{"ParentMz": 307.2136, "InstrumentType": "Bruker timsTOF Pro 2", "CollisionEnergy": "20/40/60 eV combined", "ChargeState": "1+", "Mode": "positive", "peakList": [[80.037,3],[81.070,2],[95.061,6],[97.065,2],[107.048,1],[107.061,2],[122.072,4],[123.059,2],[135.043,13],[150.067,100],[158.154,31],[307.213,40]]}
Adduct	[M+H]+
Neutral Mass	306.2056
Precursor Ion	C16H27N4O2+
Fragments	158.154 C9H20NO+, 150.067 C7H8N3O+, 135.043 C8H7O2+
Formula	C16H26N4O2
Rdbe	6
Smiles	CCCN(CC1CCCCO1)C(=O)Nc1cnc(CC)nc1
